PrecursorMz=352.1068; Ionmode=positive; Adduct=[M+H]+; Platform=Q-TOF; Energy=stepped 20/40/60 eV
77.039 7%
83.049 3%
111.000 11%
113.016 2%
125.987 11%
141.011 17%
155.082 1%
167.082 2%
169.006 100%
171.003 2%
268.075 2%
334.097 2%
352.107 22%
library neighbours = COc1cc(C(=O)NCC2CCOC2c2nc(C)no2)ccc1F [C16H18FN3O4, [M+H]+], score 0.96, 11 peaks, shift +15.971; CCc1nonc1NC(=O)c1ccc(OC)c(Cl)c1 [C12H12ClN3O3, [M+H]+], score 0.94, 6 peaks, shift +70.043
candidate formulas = C16H18ClN3O4 (+2.7 ppm), C12H22ClF3NO3P (+4.9 ppm), C10H19F2NO10 (+5.2 ppm), C12H20ClFN5O2P (-9.1 ppm); 96 CHNOPSFCl formulas within 10 ppm
formula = C16H18ClN3O4
fragments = 169.006 C8H6ClO2+; 141.011 C7H6ClO+; 111.000 C6H4Cl+; 83.049 C5H7O+; 77.039 C6H5+
smiles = COc1cc(C(=O)NCC2CCOC2c2nc(C)no2)ccc1Cl
